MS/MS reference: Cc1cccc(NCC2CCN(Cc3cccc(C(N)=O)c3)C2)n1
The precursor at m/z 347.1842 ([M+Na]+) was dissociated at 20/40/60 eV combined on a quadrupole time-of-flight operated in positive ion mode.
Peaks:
• '98.0986': 30
• '136.0874': 10
• '167.1320': 10
• '262.1943': 12
• '347.1862': 100
Ion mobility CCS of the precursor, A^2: 180.7
